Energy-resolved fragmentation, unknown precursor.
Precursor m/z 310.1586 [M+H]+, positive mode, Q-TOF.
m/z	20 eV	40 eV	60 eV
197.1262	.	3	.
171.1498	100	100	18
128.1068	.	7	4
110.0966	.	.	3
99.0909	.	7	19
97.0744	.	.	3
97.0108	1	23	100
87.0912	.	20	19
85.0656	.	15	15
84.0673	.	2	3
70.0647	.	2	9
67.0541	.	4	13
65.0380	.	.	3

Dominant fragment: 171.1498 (C9H19N2O+) at low energy, 97.0108 (C5H5S+) at high energy.
1. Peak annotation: 171.1498 C9H19N2O+, 99.0909 C5H11N2+, 97.0108 C5H5S+, 87.0912 C4H11N2+, 85.0656 C5H9O+, 67.0541 C5H7+
2. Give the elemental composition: C15H23N3O2S
3. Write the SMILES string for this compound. O=C(NCc1cccs1)N1CCN(CC2CCCO2)CC1
